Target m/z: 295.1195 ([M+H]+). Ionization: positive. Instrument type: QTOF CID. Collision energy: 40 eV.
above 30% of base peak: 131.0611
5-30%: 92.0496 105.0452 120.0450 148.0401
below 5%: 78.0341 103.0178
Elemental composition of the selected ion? C16H15N4O2+. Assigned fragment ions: 148.0401 C8H6NO2+, 131.0611 C8H7N2+, 120.0450 C7H6NO+, 103.0178 C7H3O+, 92.0496 C6H6N+. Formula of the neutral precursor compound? C16H14N4O2. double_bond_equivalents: 12. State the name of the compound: N1-({imidazo[1,2-a]pyridin-2-yl}methyl)benzene-1,3-dicarboxamide. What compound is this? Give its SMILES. NC(=O)c1cccc(C(=O)NCc2cn3ccccc3n2)c1.
